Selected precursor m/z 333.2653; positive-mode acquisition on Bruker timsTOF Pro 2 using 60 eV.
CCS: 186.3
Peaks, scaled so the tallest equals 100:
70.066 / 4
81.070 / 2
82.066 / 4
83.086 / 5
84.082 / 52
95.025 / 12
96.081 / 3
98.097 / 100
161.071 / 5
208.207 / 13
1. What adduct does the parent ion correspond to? [M+H]+
2. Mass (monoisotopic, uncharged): 332.2576
3. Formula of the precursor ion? C19H33N4O+
4. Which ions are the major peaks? 208.207 C14H26N+; 161.071 C9H9N2O+; 98.097 C6H12N+; 95.025 C4H3N2O+; 84.082 C5H10N+; 83.086 C6H11+; 82.066 C5H8N+; 70.066 C4H8N+
5. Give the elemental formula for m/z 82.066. C5H8N+
6. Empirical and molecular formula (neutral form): C19H32N4O
7. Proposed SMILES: c1(C(=O)NC)ccn(C2CCCN(CCC3CCCCCC3)C2)n1
8. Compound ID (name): 1-[1-(2-cycloheptylethyl)piperidin-3-yl]-N-methyl-1H-pyrazole-3-carboxamide
